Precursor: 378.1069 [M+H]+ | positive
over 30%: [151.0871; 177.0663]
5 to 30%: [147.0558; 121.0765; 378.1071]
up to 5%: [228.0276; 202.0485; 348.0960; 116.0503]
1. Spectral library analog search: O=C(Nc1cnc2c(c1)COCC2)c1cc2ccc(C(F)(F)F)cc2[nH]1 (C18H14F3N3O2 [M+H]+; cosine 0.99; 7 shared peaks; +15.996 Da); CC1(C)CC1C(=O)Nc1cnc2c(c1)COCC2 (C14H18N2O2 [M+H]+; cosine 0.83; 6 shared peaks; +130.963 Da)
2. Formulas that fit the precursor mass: C12H19N5O7S (-2.4 ppm), C18H14F3N3O3 (+2.4 ppm), C11H17FN7O5P (-4.4 ppm), C11H19F3N3O6P (+8.7 ppm), C10H16ClN9O5 (+8.8 ppm); 127 CHNOPSFCl formulas within 10 ppm
3. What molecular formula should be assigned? C18H14F3N3O3
4. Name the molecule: N-{5H,7H,8H-pyrano[4,3-b]pyridin-3-yl}-4-(trifluoromethoxy)-1H-indole-2-carboxamide
5. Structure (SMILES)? O=C(Nc1cnc2c(c1)COCC2)c1cc2c(OC(F)(F)F)cccc2[nH]1
6. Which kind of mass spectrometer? Bruker timsTOF Pro 2
7. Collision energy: 40 eV
8. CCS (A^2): 192.8
